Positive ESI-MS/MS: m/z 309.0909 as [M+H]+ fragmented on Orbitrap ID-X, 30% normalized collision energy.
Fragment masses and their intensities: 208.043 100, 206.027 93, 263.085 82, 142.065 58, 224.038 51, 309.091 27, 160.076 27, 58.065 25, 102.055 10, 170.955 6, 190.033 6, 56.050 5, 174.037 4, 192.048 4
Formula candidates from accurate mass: C14H16N2O4S (+1.8 ppm), C6H16Cl2F2N8 (-2.2 ppm), C15H12N6S (-2.6 ppm), C15H9FN6O (+4.7 ppm); 35 CHNOPSFCl formulas within 5 ppm
What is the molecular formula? C14H16N2O4S
Precursor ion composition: C14H17N2O4S+
List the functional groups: carboxylic acid, sulfonamide, benzene ring, pyridine
Structure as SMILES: Cc1cc(S(=O)(=O)N(C)C(C)C(=O)O)c2ncccc2c1
